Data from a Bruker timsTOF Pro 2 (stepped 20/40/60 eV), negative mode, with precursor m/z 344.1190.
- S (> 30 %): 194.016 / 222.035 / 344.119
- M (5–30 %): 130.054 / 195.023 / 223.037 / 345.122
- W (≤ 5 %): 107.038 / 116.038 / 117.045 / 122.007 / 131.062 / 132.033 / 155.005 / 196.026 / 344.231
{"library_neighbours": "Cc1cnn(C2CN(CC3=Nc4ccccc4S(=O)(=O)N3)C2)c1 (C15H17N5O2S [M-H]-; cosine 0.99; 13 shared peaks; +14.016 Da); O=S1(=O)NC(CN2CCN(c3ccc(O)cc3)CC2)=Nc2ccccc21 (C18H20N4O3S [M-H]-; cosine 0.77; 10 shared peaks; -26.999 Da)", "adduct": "[M-H]-", "neutral_mass": "345.1259", "formula": "C16H19N5O2S", "smiles": "Cc1cc(C)n(C2CN(CC3=Nc4ccccc4S(=O)(=O)N3)C2)n1"}
